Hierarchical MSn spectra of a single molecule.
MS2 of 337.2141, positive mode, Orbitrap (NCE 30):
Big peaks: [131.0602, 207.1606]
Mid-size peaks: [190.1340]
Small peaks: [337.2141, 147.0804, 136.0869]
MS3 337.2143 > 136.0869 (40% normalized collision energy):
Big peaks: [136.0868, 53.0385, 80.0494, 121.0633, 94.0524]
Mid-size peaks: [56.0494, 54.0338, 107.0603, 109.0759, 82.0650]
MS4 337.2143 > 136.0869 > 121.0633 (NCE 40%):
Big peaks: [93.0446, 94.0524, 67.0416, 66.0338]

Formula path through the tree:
C19H25N6+ -(C12H15N3)-> C7H10N3+ -(CH3)-> C6H7N3+
adduct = [M+H]+
formula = C19H24N6
smiles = CCc1cc(N2CCC(NCc3ccc4nc[nH]c4c3)CC2)ncn1
